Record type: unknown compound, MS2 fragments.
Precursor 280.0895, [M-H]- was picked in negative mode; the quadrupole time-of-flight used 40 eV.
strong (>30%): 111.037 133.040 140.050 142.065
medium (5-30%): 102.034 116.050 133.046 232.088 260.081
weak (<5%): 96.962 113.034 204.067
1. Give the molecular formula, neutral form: C16H12FN3O
2. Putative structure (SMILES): N#Cc1ccc(C2(C(=O)Nc3ccncc3F)CC2)cc1
